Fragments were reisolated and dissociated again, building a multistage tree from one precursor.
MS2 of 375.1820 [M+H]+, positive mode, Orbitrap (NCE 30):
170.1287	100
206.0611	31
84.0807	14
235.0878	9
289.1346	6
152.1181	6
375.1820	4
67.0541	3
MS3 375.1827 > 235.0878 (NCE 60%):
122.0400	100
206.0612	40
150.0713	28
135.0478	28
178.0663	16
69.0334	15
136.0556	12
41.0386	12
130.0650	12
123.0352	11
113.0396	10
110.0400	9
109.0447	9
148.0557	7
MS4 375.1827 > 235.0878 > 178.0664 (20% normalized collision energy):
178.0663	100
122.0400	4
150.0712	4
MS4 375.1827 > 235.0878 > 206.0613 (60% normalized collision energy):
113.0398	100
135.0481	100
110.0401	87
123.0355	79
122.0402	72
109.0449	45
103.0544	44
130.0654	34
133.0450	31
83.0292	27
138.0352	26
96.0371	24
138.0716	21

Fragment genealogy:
C19H24FN4O3+ -(C7H12N2O)-> C12H12FN2O2+ -(C2H3NO)-> C10H9FNO+
C19H24FN4O3+ -(C7H12N2O)-> C12H12FN2O2+ -(CH3N)-> C11H9FNO2+
Q: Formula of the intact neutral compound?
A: C19H23FN4O3
Q: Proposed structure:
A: O=C(C1CCN(c2ccc(F)cc2)C1=O)N1CCC(N2CCNC2=O)CC1
Q: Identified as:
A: 1-{1-[1-(4-fluorophenyl)-2-oxopyrrolidine-3-carbonyl]piperidin-4-yl}imidazolidin-2-one
